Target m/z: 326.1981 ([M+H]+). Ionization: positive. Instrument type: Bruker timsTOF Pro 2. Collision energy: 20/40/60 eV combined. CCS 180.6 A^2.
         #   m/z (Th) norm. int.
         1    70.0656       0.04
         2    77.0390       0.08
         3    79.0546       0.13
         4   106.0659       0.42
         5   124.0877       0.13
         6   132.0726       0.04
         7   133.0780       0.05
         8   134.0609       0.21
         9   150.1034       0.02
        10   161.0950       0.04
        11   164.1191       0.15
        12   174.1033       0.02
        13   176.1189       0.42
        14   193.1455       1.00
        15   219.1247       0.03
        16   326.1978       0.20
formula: C18H23N5O
smiles: CN(C)c1ccc(C2CCCN2C(=O)c2cc[nH]c2C2CC2)nn1
